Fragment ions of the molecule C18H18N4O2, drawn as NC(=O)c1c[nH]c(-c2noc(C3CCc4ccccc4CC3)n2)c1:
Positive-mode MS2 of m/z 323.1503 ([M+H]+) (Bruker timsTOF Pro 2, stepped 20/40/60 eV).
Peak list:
tall	145.102 / 323.151 / 117.071
medium	91.055 / 130.079 / 105.071 / 115.055 / 280.145
CCS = 192.1
